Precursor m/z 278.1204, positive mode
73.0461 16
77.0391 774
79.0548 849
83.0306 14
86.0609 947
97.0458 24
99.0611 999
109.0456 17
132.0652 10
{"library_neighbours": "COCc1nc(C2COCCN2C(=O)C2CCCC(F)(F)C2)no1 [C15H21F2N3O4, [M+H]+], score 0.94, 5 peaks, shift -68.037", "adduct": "[M+H]+", "formula": "C12H17F2NO4", "fragments": "99.0611 C6H8F+; 86.0609 C4H8NO+; 79.0548 C6H7+", "groups": "carboxylic acid, amide, morpholine", "smiles": "O=C(O)C1COCCN1C(=O)C1CCC(F)(F)CC1", "instrument": "Bruker timsTOF Pro 2", "collision_energy": "60 eV", "ccs": "160.0"}
